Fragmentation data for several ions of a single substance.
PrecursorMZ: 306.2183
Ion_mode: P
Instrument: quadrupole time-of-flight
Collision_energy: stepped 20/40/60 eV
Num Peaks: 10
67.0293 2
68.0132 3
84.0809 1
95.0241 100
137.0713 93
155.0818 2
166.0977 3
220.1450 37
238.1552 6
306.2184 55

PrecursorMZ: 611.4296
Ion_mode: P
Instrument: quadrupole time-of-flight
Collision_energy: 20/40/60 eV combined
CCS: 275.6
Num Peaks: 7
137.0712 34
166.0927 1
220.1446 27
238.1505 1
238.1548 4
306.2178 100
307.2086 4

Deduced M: 305.2110 from 306.2183 as [M+H]+; 305.2112 from 611.4296 as [2M+H]+.
Formula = C17H27N3O2
Fragments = from the [M+H]+ precursor, 238.1552 C12H20N3O2+, 220.1450 C12H18N3O+, 137.0713 C7H9N2O+, 95.0241 C4H3N2O+, 68.0132 C3H2NO+
Smiles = CC(C)n1cnc(C(=O)N2CCC(OC3CCCC3)CC2)c1
Name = 4-(cyclopentyloxy)-1-[1-(propan-2-yl)-1H-imidazole-4-carbonyl]piperidine
